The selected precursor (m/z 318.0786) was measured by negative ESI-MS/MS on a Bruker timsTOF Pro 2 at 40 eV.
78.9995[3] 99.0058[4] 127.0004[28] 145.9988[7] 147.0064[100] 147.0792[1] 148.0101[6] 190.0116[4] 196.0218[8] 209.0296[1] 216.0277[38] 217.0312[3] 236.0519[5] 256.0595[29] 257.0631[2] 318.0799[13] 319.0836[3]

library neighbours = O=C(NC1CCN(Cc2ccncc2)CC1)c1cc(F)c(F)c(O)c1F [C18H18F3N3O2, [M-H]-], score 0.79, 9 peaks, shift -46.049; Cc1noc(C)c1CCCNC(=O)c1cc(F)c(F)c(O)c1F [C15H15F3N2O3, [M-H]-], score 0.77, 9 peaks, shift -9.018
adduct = [M-H]-
formula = C14H16F3NO2S
precursor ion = C14H15F3NO2S-
smiles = CCSC1CCC(NC(=O)c2cc(F)c(F)c(O)c2F)C1
name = N-[3-(ethylsulfanyl)cyclopentyl]-2,4,5-trifluoro-3-hydroxybenzamide
